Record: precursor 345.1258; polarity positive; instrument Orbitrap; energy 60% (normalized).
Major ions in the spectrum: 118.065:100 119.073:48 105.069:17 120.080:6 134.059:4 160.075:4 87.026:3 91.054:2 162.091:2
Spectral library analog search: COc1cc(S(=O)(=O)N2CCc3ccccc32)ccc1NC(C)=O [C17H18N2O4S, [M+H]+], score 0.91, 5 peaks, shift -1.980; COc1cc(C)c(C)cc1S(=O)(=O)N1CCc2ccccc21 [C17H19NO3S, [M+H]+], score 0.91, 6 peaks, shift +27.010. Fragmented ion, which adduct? [M+H]+. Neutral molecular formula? C18H20N2O3S. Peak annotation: 119.073 C8H9N+, 118.065 C8H8N+, 105.069 C8H9+. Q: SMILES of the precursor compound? CC(=O)N1CCc2cc(S(=O)(=O)NC(C)c3ccccc3)ccc21.
